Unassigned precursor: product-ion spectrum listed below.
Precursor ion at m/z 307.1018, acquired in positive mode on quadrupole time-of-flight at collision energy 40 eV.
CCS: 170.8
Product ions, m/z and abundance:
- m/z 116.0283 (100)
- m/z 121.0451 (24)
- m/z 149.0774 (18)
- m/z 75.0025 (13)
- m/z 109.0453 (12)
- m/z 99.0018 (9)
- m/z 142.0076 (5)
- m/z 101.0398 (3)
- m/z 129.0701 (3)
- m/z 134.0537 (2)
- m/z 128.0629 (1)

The [M+H]+ assignment implies a neutral mass of 307.1018 - 1.0073 = 306.0945 Da.
Formula: C14H15FN4OS, -1.8 ppm, RDBE 9 (one of 53 candidates at 10 ppm).
Here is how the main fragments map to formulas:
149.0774 C10H10F+, loss of C4H6N4OS
142.0076 C4H4N3OS+, loss of C10H12FN
121.0451 C8H6F+, loss of C6H10N4OS
109.0453 C7H6F+, loss of C7H10N4OS; fluorobenzyl
Parts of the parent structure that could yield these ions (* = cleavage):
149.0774 *C1(c2ccc(F)cc2)CCC1
142.0076 *C(=O)Nc1nnc(C)s1
Candidate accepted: Cc1nnc(NC(=O)NC2(c3ccc(F)cc3)CCC2)s1, C14H15FN4OS.
